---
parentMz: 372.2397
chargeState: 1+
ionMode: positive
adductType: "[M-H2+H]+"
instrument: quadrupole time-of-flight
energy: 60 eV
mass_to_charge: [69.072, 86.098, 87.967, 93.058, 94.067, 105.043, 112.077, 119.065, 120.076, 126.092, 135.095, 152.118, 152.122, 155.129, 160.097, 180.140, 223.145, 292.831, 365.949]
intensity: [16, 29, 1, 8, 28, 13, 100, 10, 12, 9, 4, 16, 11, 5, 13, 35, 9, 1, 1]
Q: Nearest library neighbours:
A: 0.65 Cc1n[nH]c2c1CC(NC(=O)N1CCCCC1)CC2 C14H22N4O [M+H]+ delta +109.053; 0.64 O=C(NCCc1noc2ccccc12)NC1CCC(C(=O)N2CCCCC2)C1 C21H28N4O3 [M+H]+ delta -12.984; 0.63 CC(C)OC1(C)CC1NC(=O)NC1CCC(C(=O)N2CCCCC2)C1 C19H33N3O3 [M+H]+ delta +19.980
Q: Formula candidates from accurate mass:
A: C20H31N5O2 (+0.8 ppm), C17H35ClF3N3 (+2.4 ppm), C19H35NO6 (+4.4 ppm); 20 CHNOPSFCl formulas within 10 ppm
Q: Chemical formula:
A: C20H31N5O2
Q: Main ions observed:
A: 180.140 C11H18NO+; 152.118 C8H14N3+; 112.077 C6H10NO+; 94.067 C6H8N+; 86.098 C5H12N+
Q: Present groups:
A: amide; urea; piperidine; pyrazole
Q: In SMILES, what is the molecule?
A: Cn1ncc(C2CC2)c1CNC(=O)NC1CCC(C(=O)N2CCCCC2)C1
